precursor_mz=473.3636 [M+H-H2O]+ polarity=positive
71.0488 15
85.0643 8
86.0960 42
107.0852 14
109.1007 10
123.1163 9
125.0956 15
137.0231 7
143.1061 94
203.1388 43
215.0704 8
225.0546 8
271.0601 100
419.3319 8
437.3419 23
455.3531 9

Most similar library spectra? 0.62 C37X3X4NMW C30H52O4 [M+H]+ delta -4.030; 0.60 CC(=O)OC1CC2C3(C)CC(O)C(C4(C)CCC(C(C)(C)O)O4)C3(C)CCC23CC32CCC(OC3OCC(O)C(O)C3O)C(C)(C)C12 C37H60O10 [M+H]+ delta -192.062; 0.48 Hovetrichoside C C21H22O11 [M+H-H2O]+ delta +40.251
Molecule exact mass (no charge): 490.3658
Formula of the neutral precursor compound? C30H50O5
Fragment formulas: 455.3531 C30H47O3+, 437.3419 C30H45O2+, 143.1061 C8H15O2+, 125.0956 C8H13O+, 123.1163 C9H15+, 109.1007 C8H13+, 107.0852 C8H11+, 71.0488 C4H7O+
What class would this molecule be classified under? Terpene glycosides
State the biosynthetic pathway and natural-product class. Terpenoids / Triterpenoids / Cycloartane triterpenoids
Anyone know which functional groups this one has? alcohol; steroid-type tetracycle
Record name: Cycloastragenol
Structure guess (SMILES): CC(C)(O)C1CCC(C)(C2C(O)CC3(C)C4CC(O)C5C(C)(C)C(O)CCC56CC46CCC23C)O1
Where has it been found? Astragalus dissectus, Astragalus mongholicus, Astragalus membranaceus and others
MS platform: Orbitrap ID-X
CE: NCE 15/20/60 merged
